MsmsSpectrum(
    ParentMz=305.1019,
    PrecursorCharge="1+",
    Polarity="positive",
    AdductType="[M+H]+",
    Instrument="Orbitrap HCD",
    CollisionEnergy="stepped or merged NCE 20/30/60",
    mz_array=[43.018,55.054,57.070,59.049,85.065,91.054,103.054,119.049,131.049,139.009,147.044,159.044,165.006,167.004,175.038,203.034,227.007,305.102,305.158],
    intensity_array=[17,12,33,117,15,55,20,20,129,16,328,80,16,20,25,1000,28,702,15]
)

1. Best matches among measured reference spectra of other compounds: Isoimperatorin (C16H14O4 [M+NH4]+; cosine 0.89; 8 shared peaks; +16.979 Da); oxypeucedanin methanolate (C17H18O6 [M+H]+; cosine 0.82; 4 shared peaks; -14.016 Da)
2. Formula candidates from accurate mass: C16H16O6 (-0.2 ppm), C8H18ClFN4O5 (-1.2 ppm), C12H13ClN8 (-1.8 ppm), C10H22Cl2N2O4 (-3.4 ppm), C8H19F2N4O2PS (+3.9 ppm); 31 CHNOPSFCl formulas within 5 ppm
3. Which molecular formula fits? C16H16O6
4. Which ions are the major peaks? 203.034 C11H7O4+, 159.044 C10H7O2+, 59.049 C3H7O+, 57.070 C4H9+
5. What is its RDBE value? 9
6. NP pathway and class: Shikimates and Phenylpropanoids > Coumarins > Furocoumarins
7. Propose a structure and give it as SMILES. CC(C)(O)C(O)COc1c2ccoc2cc2oc(=O)ccc12
8. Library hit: Oxypeucedanin
9. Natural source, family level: Apiaceae
